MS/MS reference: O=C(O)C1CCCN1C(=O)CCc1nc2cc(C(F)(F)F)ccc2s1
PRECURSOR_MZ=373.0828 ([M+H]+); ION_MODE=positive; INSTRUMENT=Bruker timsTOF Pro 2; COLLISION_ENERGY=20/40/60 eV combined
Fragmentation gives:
{"x": [258.020,230.025,216.010,373.084,176.999,204.009,210.019,156.993,196.003],
 "intensity": [100,45,21,14,7,3,2,2,2],
 "assignment": ["C11H7F3NOS+","","","C16H16F3N2O3S+","","","","",""]}
Collision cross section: 181.3
